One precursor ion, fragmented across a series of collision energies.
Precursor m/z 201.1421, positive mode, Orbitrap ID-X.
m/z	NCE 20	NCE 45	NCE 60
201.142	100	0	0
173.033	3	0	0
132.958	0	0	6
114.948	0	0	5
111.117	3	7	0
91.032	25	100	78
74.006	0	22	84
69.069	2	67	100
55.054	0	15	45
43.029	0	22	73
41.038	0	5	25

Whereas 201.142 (C10H21N2S+) is the most intense fragment under gentle conditions, 69.069 (C5H9+) prevails under harsh ones.
1. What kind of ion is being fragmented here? [M+H]+
2. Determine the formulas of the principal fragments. 91.032 C2H7N2S+, 74.006 C2H4NS+, 69.069 C5H9+, 55.054 C4H7+, 43.029 CH3N2+, 41.038 C3H5+
3. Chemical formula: C10H20N2S
4. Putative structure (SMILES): CC1(C)CCC(C)(C)NC(SC)=N1
